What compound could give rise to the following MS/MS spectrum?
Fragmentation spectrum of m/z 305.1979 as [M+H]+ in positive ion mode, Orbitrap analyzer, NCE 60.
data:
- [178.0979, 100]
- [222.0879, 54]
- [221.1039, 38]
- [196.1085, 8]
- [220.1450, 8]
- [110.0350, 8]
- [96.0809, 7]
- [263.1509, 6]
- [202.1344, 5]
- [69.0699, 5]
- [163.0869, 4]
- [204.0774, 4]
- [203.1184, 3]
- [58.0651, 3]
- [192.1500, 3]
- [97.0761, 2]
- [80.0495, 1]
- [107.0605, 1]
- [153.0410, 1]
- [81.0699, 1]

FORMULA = C16H24N4O2
SMILES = CCCn1c(=O)c2[nH]c(C3CCCC3)nc2n(CCC)c1=O
